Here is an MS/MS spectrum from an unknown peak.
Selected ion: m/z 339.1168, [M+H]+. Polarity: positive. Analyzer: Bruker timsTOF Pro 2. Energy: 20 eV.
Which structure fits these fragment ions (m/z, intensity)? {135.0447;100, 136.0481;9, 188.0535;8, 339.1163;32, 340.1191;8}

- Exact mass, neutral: 338.1089
- Which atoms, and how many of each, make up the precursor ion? C19H19N2O2S+
- Which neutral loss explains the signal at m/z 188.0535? C8H9NO2
- Any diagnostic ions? 135.0447 = methylenedioxybenzyl or methoxybenzoyl
- What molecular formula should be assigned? C19H18N2O2S
- From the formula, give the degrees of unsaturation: 12
- functional_groups: amide, methoxy, benzene ring, pyrrolidine, thiazole
- Structure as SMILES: COc1ccccc1C(=O)N1CCCC1c1nc2ccccc2s1
